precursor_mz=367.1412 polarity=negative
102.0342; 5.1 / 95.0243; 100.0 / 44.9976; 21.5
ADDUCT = [M+HCOO]-
FORMULA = C18H18N4O2
PRECURSOR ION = C19H19N4O4-
GROUPS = amide; nitrile; benzene ring; pyrimidine
SMILES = N#Cc1ccc(C(=O)NC2CCC(Oc3ncccn3)CC2)cc1
INSTRUMENT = Orbitrap ID-X
COLLISION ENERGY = NCE 60%
